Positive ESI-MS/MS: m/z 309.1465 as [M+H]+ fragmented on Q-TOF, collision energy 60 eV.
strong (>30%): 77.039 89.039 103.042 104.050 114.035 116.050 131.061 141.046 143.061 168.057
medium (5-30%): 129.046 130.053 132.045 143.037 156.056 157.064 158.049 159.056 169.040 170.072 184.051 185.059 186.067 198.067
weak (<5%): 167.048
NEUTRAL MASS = 308.1386
FRAGMENTS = 185.059 C8H5N6+, 77.039 C6H5+
DIAGNOSTIC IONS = 77.039 = phenyl
FORMULA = C16H16N6O
GROUPS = nitrile, benzene ring, pyrimidine
SMILES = n1(-c2ccccc2)nnc2c(=O)n(CCC(C)(C)C#N)cnc21
